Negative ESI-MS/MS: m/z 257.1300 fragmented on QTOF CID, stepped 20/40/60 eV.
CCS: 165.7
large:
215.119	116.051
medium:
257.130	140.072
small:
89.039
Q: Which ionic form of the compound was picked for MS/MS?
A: [M-H]-
Q: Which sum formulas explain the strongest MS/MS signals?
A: 215.119 C13H15N2O-, 140.072 C7H10NO2-, 116.051 C8H6N-
Q: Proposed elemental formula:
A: C15H18N2O2
Q: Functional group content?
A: amide; benzene ring; alkyne
Q: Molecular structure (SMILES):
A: C#Cc1cccc(NC(=O)C(NC(C)=O)C(C)C)c1
